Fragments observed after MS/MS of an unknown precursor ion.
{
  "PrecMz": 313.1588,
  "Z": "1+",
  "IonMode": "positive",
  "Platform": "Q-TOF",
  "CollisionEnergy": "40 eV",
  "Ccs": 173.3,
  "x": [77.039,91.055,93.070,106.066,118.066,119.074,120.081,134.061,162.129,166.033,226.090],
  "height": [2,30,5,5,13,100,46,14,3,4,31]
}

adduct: [M+H]+
formula: C15H24N2O3S
smiles: CCCS(=O)(=O)Nc1cc(CN2CCOCC2)ccc1C
